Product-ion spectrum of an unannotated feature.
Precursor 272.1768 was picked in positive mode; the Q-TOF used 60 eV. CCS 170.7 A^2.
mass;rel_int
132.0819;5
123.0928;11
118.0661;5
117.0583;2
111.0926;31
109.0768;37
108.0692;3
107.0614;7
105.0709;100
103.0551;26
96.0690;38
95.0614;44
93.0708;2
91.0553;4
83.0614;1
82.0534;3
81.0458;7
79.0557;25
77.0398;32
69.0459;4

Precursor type [M+H]+; M(neutral) = 272.1768 - 1.0073 = 271.1695 Da.
Entry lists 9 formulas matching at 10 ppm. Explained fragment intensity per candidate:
C13H22FN3O2 -0.3 ppm, 81%
C14H26NO2P -2.2 ppm, 36%
C16H21N3O +3.9 ppm, 84%
C13H25N3OS -8.5 ppm, 74%
C9H18FN9 +9.6 ppm, 84%
Tied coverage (C16H21N3O / C9H18FN9). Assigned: C16H21N3O | +3.9 ppm | RDBE 8
Identify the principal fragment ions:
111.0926 C6H11N2+, loss of C10H11NO
109.0768 C6H9N2+, loss of C10H13NO
105.0709 C8H9+, loss of C8H13N3O
103.0551 C8H7+, loss of C8H15N3O
96.0690 C5H8N2+, loss of C11H14NO
95.0614 C5H7N2+, loss of C11H15NO
77.0398 C6H5+, loss of C10H17N3O; phenyl
Annotation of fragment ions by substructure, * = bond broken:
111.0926 *n1ccnc1C(C)C
109.0768 *n1ccnc1C(C)C
105.0709 *Cc1cccc(C)c1
103.0551 *Cc1cccc(C)c1
Our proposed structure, Cc1cccc(CNC(=O)Cn2ccnc2C(C)C)c1, matches the formula C16H21N3O.
